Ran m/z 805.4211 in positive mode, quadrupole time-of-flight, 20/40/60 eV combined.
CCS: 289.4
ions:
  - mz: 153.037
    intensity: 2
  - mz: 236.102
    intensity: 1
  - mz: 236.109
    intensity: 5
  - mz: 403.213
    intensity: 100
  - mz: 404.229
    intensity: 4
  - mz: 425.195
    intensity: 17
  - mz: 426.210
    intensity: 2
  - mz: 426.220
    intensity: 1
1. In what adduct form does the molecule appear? [2M+H]+
2. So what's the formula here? C21H27FN4O3
3. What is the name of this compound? 2-[1-(2-fluoro-4-methoxybenzoyl)piperidin-3-yl]-5-[methyl(propan-2-yl)amino]-2,3-dihydropyridazin-3-one
4. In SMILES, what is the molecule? COc1ccc(C(=O)N2CCCC(n3ncc(N(C)C(C)C)cc3=O)C2)c(F)c1
